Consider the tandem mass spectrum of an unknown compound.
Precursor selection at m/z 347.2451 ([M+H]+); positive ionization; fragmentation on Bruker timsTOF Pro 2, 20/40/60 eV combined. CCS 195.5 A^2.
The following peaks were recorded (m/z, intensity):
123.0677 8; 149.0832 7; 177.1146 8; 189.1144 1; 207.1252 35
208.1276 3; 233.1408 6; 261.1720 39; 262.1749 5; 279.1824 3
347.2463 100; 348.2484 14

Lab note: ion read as [M+H]+, so M = 347.2451 - 1.0073 = 346.2378 Da.
Note: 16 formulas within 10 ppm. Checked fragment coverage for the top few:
C16H31FN4O3 -0.6 ppm, 83%
C17H35N2O3P -2.0 ppm, 83%
C19H30N4O2 +2.7 ppm, 83%
Result: C19H30N4O2 (+2.7 ppm, RDBE 7). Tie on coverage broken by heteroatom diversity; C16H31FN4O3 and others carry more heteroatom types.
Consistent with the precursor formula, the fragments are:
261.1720 C14H21N4O+, loss of C5H10O
207.1252 C10H15N4O+, loss of C9H16O
177.1146 C9H13N4+, loss of C10H18O2
149.0832 C7H9N4+, loss of C12H22O2
123.0677 C5H7N4+, loss of C14H24O2
Explained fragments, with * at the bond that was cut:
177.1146 *Nc1ccnc(N2CCC(*)CC2)n1
Matched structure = 2-[4-(cyclopentyloxy)piperidin-1-yl]-N-(oxan-3-yl)pyrimidin-4-amine, C19H30N4O2, c1cc(NC2CCCOC2)nc(N2CCC(OC3CCCC3)CC2)n1
